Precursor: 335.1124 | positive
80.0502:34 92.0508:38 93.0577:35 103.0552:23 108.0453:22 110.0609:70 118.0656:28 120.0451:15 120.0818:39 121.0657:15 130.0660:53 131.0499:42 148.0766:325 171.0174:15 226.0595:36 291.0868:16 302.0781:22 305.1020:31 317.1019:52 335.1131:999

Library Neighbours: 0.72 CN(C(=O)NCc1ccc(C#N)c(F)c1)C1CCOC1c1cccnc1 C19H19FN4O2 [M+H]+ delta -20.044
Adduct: [M+H]+
Formula: C16H13F3N4O
Smiles: N#Cc1ccc(C(F)(F)F)nc1NC1CCOC1c1cccnc1
Instrument: Bruker timsTOF Pro 2
Collision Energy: stepped 20/40/60 eV
Ccs: 171.8
